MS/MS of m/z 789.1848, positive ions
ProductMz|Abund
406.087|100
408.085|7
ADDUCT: [2M+Na]+
FORMULA: C16H21N3O4S2
PRECURSOR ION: C32H42N6NaO8S4+
INSTRUMENT: Bruker timsTOF Pro 2
COLLISION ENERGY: 20 eV
CCS: 268.8
